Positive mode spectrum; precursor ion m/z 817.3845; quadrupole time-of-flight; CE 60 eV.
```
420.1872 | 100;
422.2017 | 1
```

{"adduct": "[2M+Na]+", "formula": "C20H26F3N3O2"}
